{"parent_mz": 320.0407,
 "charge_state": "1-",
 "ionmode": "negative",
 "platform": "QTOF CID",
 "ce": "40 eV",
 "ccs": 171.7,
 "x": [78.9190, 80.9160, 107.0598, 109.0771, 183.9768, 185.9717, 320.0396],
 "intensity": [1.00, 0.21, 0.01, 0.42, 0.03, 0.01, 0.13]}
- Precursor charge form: [M-H]-
- Neutral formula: C14H16BrN3O
- What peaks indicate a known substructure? 78.9190 = bromide
- What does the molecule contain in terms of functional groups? amide, benzene ring, pyrazole, aryl bromide
- Identify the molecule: N-(4-bromo-3-methylphenyl)-1,3,5-trimethyl-1H-pyrazole-4-carboxamide
- Candidate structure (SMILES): Cc1cc(NC(=O)c2c(C)nn(C)c2C)ccc1Br
